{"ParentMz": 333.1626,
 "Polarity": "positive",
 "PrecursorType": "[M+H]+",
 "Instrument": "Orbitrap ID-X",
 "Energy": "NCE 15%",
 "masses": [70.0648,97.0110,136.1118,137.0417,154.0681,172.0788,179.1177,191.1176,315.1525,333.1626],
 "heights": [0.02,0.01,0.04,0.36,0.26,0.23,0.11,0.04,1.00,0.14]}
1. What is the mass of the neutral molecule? 332.1558
2. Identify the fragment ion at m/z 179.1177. C10H15N2O+
3. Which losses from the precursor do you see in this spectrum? H2O (water) to 315.1525
4. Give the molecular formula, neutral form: C18H24N2O2S
5. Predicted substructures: alcohol, urea, benzene ring, thiophene
6. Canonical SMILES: N(CC(C)(O)Cc1ccsc1)C(=O)NCCCc1ccccc1
